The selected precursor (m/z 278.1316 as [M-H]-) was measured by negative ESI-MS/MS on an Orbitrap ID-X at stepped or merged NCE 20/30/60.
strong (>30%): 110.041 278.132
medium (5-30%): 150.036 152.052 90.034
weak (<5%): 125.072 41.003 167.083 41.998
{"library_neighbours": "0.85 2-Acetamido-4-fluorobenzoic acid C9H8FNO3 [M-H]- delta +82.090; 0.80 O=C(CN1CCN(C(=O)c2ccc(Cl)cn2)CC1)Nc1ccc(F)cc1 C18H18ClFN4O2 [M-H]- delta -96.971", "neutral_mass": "279.1383", "candidate_formulas": "C16H22ClNO (-0.4 ppm), C14H18FN3O2 (+2.0 ppm), C11H19F2N3O3 (-2.0 ppm), C12H23FNO3P (-3.9 ppm), C13H23ClFNO2 (-4.5 ppm); 7 CHNOPSFCl formulas within 5 ppm", "formula": "C14H18FN3O2", "name": "2-(2-ethyl-3-oxopiperazin-1-yl)-N-(3-fluorophenyl)acetamide", "smiles": "CCC1C(=O)NCCN1CC(=O)Nc1cccc(F)c1"}
